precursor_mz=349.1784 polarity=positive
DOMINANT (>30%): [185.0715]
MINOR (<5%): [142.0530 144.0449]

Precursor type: [M+H]+
Elemental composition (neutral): C19H20N6O
Identify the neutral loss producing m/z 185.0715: C8H12N4
Number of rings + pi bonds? 13
Functional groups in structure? amide; benzene ring; piperazine; pyrazole
Resolved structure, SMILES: Cn1cc(C(=O)N2CCN(c3cnccn3)CC2)c(-c2ccccc2)n1
Identify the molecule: 2-[4-(1-methyl-3-phenyl-1H-pyrazole-4-carbonyl)piperazin-1-yl]pyrazine
Instrument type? Bruker timsTOF Pro 2
Collision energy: 40 eV
Collision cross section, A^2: 175.1
